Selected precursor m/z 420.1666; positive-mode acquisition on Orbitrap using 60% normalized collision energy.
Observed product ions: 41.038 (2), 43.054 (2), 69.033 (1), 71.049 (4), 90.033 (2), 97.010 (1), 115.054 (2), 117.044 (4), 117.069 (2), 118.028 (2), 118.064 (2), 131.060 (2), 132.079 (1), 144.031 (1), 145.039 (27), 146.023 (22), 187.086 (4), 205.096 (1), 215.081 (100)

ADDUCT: [M+H]+
FORMULA: C22H21N5O4
SMILES: C(=O)(NCc1noc(COc2ccccc2)n1)c1ccc(-c2noc(C(C)C)n2)cc1
NAME: N-{[5-(PHENOXYMETHYL)-1,2,4-OXADIAZOL-3-YL]METHYL}-4-[5-(PROPAN-2-YL)-1,2,4-OXADIAZOL-3-YL]BENZAMIDE
